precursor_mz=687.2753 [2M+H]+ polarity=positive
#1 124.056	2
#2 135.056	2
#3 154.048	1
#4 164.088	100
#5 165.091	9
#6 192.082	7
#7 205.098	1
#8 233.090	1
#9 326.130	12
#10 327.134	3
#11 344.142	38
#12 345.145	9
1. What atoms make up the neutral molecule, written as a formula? C18H18FN3O3
2. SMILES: COc1ccnc(C(=O)NC2CCCN(c3ccccc3F)C2=O)c1
3. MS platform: Bruker timsTOF Pro 2
4. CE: 60 eV
5. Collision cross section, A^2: 245.6
